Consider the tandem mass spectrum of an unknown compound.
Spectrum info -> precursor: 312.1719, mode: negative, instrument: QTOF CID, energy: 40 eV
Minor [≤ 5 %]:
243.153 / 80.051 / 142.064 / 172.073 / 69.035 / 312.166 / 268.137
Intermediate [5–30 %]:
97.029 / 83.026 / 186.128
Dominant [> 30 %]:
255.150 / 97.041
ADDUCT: [M-H]-
FORMULA: C18H23N3O2
GROUPS: amide; benzene ring
SMILES: Cc1nnc(CC(=O)NC2CC(C)(C)CCc3ccccc32)o1
